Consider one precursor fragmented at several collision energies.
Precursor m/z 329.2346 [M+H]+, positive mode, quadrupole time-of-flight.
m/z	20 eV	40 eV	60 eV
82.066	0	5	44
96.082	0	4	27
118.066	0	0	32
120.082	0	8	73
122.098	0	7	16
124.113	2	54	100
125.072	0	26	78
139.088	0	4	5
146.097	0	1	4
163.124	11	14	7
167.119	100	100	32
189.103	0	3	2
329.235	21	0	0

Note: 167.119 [C9H15N2O+] is the top peak at low CE, replaced by 124.113 [C8H14N+] once the energy is high.
Can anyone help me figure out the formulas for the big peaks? 167.119 C9H15N2O+; 163.124 C10H15N2+; 125.072 C6H9N2O+; 124.113 C8H14N+; 122.098 C8H12N+; 120.082 C8H10N+; 118.066 C8H8N+; 96.082 C6H10N+. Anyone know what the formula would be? C19H28N4O. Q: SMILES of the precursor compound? C=CCN1CCC(NC(=O)N2CCN(c3ccccc3)CC2)CC1.
